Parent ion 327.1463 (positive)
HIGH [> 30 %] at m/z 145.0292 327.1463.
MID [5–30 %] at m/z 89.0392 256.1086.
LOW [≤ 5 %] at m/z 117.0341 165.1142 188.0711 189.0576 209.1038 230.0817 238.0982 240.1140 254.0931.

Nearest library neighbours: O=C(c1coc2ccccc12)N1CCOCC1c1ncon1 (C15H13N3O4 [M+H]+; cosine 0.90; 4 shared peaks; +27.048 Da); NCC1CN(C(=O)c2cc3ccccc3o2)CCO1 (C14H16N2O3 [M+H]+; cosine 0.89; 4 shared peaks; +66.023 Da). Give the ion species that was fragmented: [M+H]+. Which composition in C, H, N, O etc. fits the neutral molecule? C17H18N4O3. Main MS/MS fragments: 188.0711 C11H10NO2+, 145.0292 C9H5O2+, 117.0341 C8H5O+, 89.0392 C7H5+. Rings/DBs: 11. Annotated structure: CCc1n[nH]c(C2CN(C(=O)c3coc4ccccc34)CCO2)n1. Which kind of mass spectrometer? Bruker timsTOF Pro 2. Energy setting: stepped 20/40/60 eV. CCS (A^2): 176.2.
